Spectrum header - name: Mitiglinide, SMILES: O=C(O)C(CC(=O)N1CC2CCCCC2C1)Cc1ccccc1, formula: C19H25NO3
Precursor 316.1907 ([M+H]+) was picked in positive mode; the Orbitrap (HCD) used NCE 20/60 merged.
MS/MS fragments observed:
316.190	24
298.180	100
173.060	6
152.107	9
145.064	53
126.127	31
124.112	6
117.070	35
109.101	28
95.085	7
91.054	8
67.054	26
